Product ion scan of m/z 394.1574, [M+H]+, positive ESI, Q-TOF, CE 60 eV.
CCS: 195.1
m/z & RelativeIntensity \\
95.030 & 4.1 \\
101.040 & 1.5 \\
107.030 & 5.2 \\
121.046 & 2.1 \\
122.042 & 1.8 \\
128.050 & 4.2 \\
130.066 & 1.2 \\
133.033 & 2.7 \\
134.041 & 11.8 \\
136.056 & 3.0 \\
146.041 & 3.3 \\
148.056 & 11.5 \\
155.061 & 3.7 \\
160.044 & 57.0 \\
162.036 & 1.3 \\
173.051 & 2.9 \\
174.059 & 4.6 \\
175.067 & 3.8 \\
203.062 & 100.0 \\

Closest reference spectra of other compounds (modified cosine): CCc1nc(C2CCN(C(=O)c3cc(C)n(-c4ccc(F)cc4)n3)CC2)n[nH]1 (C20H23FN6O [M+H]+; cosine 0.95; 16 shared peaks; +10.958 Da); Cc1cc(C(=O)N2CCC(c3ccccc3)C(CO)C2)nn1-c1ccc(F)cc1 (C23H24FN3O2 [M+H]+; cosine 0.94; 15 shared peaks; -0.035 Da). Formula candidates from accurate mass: C22H20FN3O3 (+3.2 ppm), C17H18F3N7O (-6.0 ppm), C22H23ClF3N (+7.7 ppm); 118 CHNOPSFCl formulas within 10 ppm. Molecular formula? C22H20FN3O3. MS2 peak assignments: 203.062 C11H8FN2O+; 175.067 C10H8FN2+; 174.059 C10H7FN2+; 160.044 C9H5FN2+; 146.041 C9H5FN+; 95.030 C6H4F+. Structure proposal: COC(=O)C1Cc2ccccc2CN1C(=O)c1cc(C)n(-c2cccc(F)c2)n1.
